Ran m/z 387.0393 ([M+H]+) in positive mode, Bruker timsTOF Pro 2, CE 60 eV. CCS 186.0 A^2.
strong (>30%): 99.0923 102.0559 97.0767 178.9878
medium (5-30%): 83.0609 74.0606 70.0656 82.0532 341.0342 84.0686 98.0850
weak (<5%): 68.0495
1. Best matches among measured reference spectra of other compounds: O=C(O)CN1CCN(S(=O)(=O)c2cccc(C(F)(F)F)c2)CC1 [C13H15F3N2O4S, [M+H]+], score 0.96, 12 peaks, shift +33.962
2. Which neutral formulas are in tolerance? C13H14ClF3N2O4S (+1.4 ppm), C10H16Cl2N6O4S (-2.7 ppm), C13H17ClFO8P (-3.5 ppm), C11H14Cl2F2N6OS (+6.6 ppm), C10H16FN4O5PS2 (+9.4 ppm); 228 CHNOPSFCl formulas within 10 ppm
3. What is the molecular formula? C13H14ClF3N2O4S
4. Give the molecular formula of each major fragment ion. 102.0559 C4H8NO2+, 99.0923 C5H11N2+, 97.0767 C5H9N2+
5. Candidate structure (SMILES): O=C(O)CN1CCN(S(=O)(=O)c2ccc(Cl)c(C(F)(F)F)c2)CC1
